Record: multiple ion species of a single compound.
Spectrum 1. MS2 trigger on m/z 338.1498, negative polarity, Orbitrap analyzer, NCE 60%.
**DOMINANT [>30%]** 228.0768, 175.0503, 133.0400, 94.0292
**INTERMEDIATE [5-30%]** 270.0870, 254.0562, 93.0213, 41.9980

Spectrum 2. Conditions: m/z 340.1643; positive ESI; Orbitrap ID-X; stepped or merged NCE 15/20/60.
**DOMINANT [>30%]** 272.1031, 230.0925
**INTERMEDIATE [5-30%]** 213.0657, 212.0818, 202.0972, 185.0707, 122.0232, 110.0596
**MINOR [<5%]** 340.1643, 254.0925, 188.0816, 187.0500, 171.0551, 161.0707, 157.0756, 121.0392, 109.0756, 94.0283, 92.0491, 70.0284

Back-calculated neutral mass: 339.1571 from 338.1498 as [M-H]-; 339.1570 from 340.1643 as [M+H]+.
FORMULA	C19H21N3O3
FRAGMENTS	from the [M+H]+ precursor, 272.1031 C14H14N3O3+, 230.0925 C12H12N3O2+, 212.0818 C12H10N3O+, 185.0707 C11H9N2O+, 122.0232 C6H4NO2+
SMILES	CC(=O)Nc1cccc(NC(=O)c2ccnc(OC3CCCC3)c2)c1
